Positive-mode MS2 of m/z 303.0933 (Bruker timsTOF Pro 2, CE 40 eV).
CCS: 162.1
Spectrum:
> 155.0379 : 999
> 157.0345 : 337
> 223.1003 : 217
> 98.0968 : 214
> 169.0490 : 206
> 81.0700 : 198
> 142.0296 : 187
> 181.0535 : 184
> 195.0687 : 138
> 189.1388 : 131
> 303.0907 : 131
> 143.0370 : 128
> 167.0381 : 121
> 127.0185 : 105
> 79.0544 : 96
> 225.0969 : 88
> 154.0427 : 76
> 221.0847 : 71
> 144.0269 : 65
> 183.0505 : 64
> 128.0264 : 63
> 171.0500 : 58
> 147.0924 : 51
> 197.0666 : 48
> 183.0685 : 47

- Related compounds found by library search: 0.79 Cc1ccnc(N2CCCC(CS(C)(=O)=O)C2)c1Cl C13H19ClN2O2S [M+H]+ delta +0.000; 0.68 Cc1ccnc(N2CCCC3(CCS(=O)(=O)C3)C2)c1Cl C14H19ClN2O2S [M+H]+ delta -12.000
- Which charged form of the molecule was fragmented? [M+H]+
- Mass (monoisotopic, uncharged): 302.0856
- Possible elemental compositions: C13H19ClN2O2S (+1.5 ppm), C11H10N8O3 (-5.2 ppm), C14H11F5N2 (+5.9 ppm); 55 CHNOPSFCl formulas within 10 ppm
- what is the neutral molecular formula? C13H19ClN2O2S
- how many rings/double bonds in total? 5
- 2D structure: Cc1ccnc(N2CCC(CS(C)(=O)=O)CC2)c1Cl
